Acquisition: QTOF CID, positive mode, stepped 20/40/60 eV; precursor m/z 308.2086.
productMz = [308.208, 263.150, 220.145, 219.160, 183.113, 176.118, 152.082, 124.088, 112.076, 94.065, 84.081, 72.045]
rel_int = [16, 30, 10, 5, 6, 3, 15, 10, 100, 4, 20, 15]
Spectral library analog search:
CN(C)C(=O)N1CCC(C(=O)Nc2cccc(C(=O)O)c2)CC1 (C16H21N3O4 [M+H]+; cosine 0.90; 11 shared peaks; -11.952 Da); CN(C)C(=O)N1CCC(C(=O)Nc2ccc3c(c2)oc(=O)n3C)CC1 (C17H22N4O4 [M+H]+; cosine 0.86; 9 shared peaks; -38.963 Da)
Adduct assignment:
[M+H]+
Which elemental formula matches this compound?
C15H25N5O2
Annotated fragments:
263.150 C13H19N4O2+, 152.082 C7H10N3O+, 112.076 C6H10NO+, 84.081 C5H10N+, 72.045 C3H6NO+
Functional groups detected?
amide, urea, piperidine, pyrazole
What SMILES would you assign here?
CCc1nn(C)cc1NC(=O)C1CCN(C(=O)N(C)C)CC1
What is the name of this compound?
N4-(3-ethyl-1-methyl-1H-pyrazol-4-yl)-N1,N1-dimethylpiperidine-1,4-dicarboxamide
